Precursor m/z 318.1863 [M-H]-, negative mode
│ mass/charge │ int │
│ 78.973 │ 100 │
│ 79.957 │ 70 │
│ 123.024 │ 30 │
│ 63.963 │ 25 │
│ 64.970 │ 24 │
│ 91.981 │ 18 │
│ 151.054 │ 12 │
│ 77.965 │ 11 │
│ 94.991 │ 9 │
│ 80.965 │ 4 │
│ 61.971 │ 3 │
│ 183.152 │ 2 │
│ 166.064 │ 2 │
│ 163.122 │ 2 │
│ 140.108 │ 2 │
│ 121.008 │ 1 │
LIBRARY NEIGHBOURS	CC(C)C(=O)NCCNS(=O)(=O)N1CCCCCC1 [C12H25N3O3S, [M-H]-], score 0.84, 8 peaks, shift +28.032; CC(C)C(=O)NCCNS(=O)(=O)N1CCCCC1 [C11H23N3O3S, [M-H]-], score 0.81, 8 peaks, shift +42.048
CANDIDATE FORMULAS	C14H27ClFN5 (-1.0 ppm), C14H29N3O3S (+1.9 ppm), C17H25F4N (+4.0 ppm), C16H30ClNO3 (+6.8 ppm); 14 CHNOPSFCl formulas within 10 ppm
FORMULA	C14H29N3O3S
SMILES	CCN(CC)S(=O)(=O)NCCNC(=O)CC1CCCCC1
NAME	2-cyclohexyl-N-{2-[(diethylsulfamoyl)amino]ethyl}acetamide
INSTRUMENT	Bruker timsTOF Pro 2
COLLISION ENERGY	60 eV
CCS	179.3
